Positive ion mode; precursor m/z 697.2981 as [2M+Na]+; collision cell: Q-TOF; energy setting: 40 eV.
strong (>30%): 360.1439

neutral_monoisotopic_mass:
337.1539
Give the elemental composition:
C18H19N5O2
